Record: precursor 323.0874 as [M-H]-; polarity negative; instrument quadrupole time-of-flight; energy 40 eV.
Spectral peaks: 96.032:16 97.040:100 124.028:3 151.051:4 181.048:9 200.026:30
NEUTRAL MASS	324.0944
PRECURSOR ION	C15H16FN2O3S-
FRAGMENTS	200.026 C7H8N2O3S-, 181.048 C10H10FS-, 151.051 C7H7N2O2-, 124.028 C5H4N2O2-, 97.040 C4H5N2O-
FORMULA	C15H17FN2O3S
RDBE	8
GROUPS	amide; benzene ring; aryl fluoride
SMILES	Cc1cc(NC(=O)C(C)S(=O)Cc2ccc(C)c(F)c2)on1
